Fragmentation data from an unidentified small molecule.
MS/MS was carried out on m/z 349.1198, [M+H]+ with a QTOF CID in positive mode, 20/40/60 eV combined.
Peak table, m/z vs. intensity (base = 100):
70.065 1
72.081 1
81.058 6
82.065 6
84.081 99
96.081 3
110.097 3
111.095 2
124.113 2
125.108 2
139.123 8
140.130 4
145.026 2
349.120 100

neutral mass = 348.1119
precursor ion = C15H20F3N2O2S+
formula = C15H19F3N2O2S
rdbe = 6
smiles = CC1CN2CCCC2CN1S(=O)(=O)c1ccccc1C(F)(F)F
